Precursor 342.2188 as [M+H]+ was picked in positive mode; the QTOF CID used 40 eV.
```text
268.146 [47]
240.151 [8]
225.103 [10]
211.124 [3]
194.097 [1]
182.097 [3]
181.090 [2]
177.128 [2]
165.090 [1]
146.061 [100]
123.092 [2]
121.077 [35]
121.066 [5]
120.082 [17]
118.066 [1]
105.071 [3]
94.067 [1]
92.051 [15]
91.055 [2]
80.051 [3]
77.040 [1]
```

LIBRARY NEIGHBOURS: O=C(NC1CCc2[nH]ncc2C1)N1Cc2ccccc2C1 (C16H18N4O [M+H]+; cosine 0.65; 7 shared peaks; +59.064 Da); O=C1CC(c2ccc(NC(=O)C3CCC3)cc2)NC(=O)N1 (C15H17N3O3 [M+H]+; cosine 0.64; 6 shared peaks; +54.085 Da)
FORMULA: C20H27N3O2
SMILES: CN(Cc1ccncc1)C(=O)NCc1cccc(COC(C)(C)C)c1
